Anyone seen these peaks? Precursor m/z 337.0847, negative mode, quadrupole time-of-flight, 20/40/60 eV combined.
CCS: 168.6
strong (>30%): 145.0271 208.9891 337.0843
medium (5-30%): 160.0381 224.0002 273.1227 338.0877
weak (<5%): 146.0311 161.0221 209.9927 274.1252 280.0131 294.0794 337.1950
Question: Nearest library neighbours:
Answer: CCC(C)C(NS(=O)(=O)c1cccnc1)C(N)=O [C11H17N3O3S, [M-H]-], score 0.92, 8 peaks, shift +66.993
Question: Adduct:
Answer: [M-H]-
Question: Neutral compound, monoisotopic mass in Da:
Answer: 338.0912
Question: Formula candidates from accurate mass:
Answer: C17H19ClO5 (-0.4 ppm), C8H21ClFN4O5P (-0.7 ppm), C13H17F3N2O3S (+2.3 ppm); 97 CHNOPSFCl formulas within 10 ppm
Question: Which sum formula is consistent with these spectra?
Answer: C13H17F3N2O3S
Question: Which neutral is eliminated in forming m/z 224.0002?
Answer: C6H11NO
Question: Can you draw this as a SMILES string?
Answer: CCC(C)C(NS(=O)(=O)c1cccc(C(F)(F)F)c1)C(N)=O
